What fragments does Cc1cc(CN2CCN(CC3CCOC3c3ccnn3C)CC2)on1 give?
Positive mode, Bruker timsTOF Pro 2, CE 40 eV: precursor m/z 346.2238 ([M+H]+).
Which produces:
194.1295 100 C10H16N3O+
151.0870 71 C8H11N2O+
111.0918 46 C6H11N2+
98.0840 42 C5H10N2+
97.0759 25 C5H9N2+
96.0442 24 C5H6NO+
70.0647 23 C4H8N+
153.1388 19 C9H17N2+
110.0601 16 C6H8NO+
125.1076 14 C7H13N2+
82.0649 11 C5H8N+
109.0764 10 C6H9N2+
CCS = 173.6
